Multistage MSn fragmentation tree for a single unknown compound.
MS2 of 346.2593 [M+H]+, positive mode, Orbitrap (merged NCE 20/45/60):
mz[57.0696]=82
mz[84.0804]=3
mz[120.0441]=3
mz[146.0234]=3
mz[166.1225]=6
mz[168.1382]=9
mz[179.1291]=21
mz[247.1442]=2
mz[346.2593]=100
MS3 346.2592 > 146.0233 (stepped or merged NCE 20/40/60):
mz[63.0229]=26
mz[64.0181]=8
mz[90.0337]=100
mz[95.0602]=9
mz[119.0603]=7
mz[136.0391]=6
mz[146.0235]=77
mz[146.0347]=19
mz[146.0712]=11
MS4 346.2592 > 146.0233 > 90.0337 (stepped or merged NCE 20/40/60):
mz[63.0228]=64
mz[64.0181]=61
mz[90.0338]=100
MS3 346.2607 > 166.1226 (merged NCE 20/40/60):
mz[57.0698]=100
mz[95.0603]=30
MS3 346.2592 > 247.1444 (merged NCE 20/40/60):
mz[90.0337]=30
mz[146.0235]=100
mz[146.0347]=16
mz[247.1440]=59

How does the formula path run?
C19H32N5O+ -(C9H16N4)-> C10H16NO+
C19H32N5O+ -(C7H15)-> C12H17N5O+
{"formula": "C19H31N5O", "smiles": "CN(C)c1cc(N(C2CC2)C2CCN(C(=O)C(C)(C)C)CC2)ncn1"}
